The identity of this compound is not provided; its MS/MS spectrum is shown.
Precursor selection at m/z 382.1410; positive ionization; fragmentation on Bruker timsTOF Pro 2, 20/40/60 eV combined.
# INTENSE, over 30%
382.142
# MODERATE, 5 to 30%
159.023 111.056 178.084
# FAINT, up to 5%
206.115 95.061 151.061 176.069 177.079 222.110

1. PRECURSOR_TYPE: [M+H]+
2. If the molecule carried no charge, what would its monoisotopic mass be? 381.1334
3. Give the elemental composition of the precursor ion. C15H23F3N3O3S+
4. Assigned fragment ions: 206.115 C10H15F3N+, 178.084 C8H11F3N+, 159.023 C5H7N2O2S+
5. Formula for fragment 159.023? C5H7N2O2S+
6. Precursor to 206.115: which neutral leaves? C5H8N2O3S
7. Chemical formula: C15H22F3N3O3S
8. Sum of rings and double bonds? 5
9. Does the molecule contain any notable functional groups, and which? sulfonamide; piperidine; pyrazole; trifluoromethyl
10. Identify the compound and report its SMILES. Cc1cnn(C)c1S(=O)(=O)N1CCC(C(F)(F)F)C2(CCOCC2)C1
11. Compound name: 2-[(1,4-dimethyl-1H-pyrazol-5-yl)sulfonyl]-5-(trifluoromethyl)-9-oxa-2-azaspiro[5.5]undecane
